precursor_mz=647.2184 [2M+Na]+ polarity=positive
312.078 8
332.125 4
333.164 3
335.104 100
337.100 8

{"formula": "C14H20N2O4S", "rdbe": "6", "instrument": "Bruker timsTOF Pro 2", "collision_energy": "stepped 20/40/60 eV", "ccs": "245.3"}
